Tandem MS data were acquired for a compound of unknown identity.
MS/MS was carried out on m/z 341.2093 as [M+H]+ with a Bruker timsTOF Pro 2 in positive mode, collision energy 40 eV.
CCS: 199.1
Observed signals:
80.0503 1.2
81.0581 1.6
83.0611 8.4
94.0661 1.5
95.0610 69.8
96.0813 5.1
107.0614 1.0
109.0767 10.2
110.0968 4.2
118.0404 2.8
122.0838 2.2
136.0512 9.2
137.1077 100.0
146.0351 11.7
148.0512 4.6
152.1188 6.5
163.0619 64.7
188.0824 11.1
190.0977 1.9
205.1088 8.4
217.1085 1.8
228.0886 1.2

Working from [M+H]+: M = 341.2093 - 1.0073 = 340.2020 Da.
There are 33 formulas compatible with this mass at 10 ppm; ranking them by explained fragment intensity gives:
C18H24N6O +2.5 ppm, 96%
C16H29N4O2P -2.3 ppm, 89%
C15H25FN6O2 -0.8 ppm, 88%
C15H28N6OS -7.4 ppm, 88%
C17H29ClN4O -2.8 ppm, 63%
Fragments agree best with C18H24N6O, which has 10 rings plus double bonds and a +2.5 ppm error.
Interpretation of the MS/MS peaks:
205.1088 C10H13N4O+, loss of C8H12N2
188.0824 C10H10N3O+, loss of C8H15N3
163.0619 C7H7N4O+, loss of C11H18N2
146.0351 C7H4N3O+, loss of C11H21N3
137.1077 C8H13N2+, loss of C10H12N4O
136.0512 C6H6N3O+, loss of C12H19N3
95.0610 C5H7N2+, loss of C13H18N4O
Possible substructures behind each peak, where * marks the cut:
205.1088 *NC(=O)c1cnc2c(cnn2C(C)C)c1
188.0824 *C(=O)c1cnc2c(cnn2C(C)C)c1
163.0619 *NC(=O)c1cnc2c(cnn2*)c1
146.0351 *C(=O)c1cnc2c(cnn2*)c1
In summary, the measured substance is CC(C)C(NC(=O)c1cnc2c(cnn2C(C)C)c1)c1cnn(C)c1, of composition C18H24N6O.
